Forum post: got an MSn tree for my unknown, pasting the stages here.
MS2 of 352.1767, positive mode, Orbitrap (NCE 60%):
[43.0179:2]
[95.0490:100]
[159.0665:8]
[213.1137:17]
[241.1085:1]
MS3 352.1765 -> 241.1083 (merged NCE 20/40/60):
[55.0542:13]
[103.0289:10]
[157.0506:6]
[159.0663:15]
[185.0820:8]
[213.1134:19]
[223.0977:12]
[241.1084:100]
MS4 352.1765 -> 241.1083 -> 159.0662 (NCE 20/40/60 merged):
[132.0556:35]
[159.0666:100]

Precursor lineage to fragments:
C19H22N5O2+ -(C6H9NO)-> C13H13N4O+ -(C5H6O)-> C8H7N4+
- Precursor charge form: [M+H]+
- Determine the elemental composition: C19H21N5O2
- Structural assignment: Cc1ccc(CNC(=O)C2CCN(c3cnc4nccnc4c3)CC2)o1
- Can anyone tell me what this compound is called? N-[(5-METHYLFURAN-2-YL)METHYL]-1-{PYRIDO[2,3-B]PYRAZIN-7-YL}PIPERIDINE-4-CARBOXAMIDE
